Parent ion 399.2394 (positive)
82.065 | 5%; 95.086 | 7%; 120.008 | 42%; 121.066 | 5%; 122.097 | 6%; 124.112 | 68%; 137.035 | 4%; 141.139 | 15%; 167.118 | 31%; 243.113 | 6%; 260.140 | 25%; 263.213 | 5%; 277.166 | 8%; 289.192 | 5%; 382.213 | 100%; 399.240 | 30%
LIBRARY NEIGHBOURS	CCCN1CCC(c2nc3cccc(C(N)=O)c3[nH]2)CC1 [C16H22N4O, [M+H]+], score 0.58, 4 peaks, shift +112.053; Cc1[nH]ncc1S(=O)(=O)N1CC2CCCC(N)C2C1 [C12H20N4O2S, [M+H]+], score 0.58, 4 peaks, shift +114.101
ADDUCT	[M+H]+
NEUTRAL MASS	398.2318
FORMULA	C22H30N4O3
PRECURSOR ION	C22H31N4O3+
RDBE	10
SMILES	C1CC(C2(NC(=O)CC3CC3C3CC3)CC2)CCN1C(=O)c1cc(C(N)=O)c[nH]1
INSTRUMENT	Bruker timsTOF Pro 2
COLLISION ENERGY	stepped 20/40/60 eV
CCS	200.5
